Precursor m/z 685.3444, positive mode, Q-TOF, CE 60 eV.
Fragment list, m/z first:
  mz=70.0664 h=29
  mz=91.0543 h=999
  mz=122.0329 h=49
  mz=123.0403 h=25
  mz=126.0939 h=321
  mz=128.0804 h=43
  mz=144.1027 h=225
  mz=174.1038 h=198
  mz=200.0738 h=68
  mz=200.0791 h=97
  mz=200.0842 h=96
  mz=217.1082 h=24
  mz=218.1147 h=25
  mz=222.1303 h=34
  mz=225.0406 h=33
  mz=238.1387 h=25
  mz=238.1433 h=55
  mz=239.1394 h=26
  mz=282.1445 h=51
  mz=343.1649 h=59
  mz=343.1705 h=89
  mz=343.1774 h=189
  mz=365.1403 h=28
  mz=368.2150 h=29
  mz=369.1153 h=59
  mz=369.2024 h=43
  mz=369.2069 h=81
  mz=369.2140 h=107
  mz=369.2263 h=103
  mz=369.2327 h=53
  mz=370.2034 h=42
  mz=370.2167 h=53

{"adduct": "[2M+H]+", "formula": "C18H22N4O3", "smiles": "O=C(Nc1cnn(Cc2ccccc2)c1)NC1CCC(C(=O)O)CC1"}
